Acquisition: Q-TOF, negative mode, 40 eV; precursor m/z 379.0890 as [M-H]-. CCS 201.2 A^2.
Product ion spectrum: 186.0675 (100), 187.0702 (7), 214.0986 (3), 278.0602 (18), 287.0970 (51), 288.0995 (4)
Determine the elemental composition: C16H20N4O3S2. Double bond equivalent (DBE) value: 9. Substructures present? amide, aniline nitrogen, sulfonamide, benzene ring. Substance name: 4-(1,1-dioxo-1lambda6,2-thiazolidin-2-yl)-2-methyl-N-[5-(propan-2-yl)-1,3,4-thiadiazol-2-yl]benzamide. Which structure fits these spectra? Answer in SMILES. N(C(=O)c1ccc(N2CCCS2(=O)=O)cc1C)c1nnc(C(C)C)s1.
